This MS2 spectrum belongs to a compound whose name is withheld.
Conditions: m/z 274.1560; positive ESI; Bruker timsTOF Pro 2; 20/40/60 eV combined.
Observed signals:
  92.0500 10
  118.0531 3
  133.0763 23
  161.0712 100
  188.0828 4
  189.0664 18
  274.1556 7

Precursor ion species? [M+H]+
Top-ranked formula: C15H19N3O2
Connectivity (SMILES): c1ccc2c(c1)n(CC(=O)NC1CCCC1)c(=O)n2C
